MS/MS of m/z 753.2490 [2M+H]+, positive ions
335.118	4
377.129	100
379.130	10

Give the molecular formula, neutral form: C17H20N4O4S. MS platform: Bruker timsTOF Pro 2. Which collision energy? 20 eV. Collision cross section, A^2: 260.4.
